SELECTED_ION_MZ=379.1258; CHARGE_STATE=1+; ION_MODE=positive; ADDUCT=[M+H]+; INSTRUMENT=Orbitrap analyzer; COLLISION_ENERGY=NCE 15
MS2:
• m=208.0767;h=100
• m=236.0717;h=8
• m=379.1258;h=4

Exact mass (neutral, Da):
378.1191
Formulas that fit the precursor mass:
C19H17F3N2O3 (-1.6 ppm), C12H23ClN8S2 (+2.5 ppm), C27H19Cl (+2.6 ppm), C12H23ClF3N4O2P (-3.7 ppm), C25H15FN2O (+4.4 ppm); 73 CHNOPSFCl formulas within 5 ppm
Identify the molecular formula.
C19H17F3N2O3
Structure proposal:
COC(=O)N1CCc2ccc(F)cc2C1C(=O)NCc1c(F)cccc1F
